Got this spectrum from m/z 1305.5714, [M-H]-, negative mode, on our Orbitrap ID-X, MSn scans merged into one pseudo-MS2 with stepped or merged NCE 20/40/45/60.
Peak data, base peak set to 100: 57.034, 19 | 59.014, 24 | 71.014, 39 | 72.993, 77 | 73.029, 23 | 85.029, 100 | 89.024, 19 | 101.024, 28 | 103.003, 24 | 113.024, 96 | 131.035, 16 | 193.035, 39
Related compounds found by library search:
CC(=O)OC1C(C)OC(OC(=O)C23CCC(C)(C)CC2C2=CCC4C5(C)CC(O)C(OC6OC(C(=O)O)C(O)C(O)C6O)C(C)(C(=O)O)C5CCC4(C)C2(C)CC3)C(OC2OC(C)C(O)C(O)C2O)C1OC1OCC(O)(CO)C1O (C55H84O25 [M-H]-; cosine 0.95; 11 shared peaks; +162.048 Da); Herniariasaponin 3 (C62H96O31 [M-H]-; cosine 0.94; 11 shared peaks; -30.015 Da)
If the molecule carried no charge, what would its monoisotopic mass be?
1306.5830
What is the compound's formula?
C61H94O30
Annotate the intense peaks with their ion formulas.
113.024 C5H5O3-, 85.029 C4H5O2-, 72.993 C2HO3-
Class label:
Prenol lipids / Terpene glycosides
Q: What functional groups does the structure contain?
carboxylic acid; ester; alcohol; glycoside
Proposed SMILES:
CC(=O)OC1C(C)OC(OC(=O)C23CCC(C)(C)CC2C2=CCC4C5(C)CC(O)C(OC6OC(C(=O)O)C(O)C(O)C6O)C(C)(C(=O)O)C5CCC4(C)C2(C)CC3)C(OC2OC(C)C(O)C(OC3OC(CO)C(O)C(O)C3O)C2O)C1OC1OCC(O)(CO)C1O
Name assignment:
Herniariasaponin 7
